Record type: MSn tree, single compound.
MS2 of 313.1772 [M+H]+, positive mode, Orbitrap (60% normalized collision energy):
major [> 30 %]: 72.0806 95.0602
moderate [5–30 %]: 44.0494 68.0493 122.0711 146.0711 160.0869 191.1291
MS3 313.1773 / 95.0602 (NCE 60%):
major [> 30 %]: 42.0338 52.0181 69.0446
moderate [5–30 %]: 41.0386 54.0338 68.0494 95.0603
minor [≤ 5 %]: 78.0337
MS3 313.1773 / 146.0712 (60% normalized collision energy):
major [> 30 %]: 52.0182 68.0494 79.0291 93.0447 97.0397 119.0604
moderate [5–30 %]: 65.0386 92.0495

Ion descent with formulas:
C16H21N6O+, minus C11H14N4O gives C5H7N2+
C16H21N6O+, minus C8H13N3O gives C8H8N3+
What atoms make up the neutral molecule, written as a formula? C16H20N6O
SMILES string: CC(C(=O)N1CC2CN(c3ncccn3)CC2C1)n1cccn1
Library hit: 2-(1H-pyrazol-1-yl)-1-[5-(pyrimidin-2-yl)-octahydropyrrolo[3,4-c]pyrrol-2-yl]propan-1-one
